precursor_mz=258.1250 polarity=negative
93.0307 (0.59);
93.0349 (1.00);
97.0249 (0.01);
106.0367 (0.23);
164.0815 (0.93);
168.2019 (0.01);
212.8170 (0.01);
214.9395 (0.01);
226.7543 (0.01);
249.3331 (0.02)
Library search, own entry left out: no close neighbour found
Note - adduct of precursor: [M-H]-
What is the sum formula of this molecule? C14H17N3O2
Give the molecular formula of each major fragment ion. 164.0815 C8H10N3O-, 93.0349 C6H5O-
Structure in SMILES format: c1(OCC(C)NC(=O)c2cc(C)n[nH]2)ccccc1
Instrument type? Bruker timsTOF Pro 2
Which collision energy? 20 eV
Collision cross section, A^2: 186.4
